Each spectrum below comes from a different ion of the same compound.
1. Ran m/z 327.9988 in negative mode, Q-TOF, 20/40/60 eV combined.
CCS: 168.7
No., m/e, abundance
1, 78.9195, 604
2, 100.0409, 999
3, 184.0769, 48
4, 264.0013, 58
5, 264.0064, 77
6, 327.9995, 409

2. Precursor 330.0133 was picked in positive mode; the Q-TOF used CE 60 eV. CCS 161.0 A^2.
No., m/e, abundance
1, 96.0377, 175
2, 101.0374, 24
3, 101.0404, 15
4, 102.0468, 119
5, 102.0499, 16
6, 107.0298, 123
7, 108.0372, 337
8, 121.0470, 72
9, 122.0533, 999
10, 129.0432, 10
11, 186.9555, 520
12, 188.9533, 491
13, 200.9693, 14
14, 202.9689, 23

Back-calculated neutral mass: 329.0061 from 327.9988 as [M-H]-; 329.0060 from 330.0133 as [M+H]+.
formula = C13H13BrFNO3
fragments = from the [M+H]+ precursor, 186.9555 C7H5BrF+; 122.0533 C8H7F+; 108.0372 C7H5F+; 107.0298 C7H4F+; 96.0377 C6H5F+
smiles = O=C(CCc1ccc(Br)cc1F)NC1(C(=O)O)CC1
